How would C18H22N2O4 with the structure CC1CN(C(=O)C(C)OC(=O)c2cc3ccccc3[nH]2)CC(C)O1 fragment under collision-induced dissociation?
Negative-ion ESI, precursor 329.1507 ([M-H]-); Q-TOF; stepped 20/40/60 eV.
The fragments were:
115.044(8),116.051(100),160.040(26),172.040(7),186.056(36),214.051(6),287.141(11),329.151(58)
CCS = 179.1
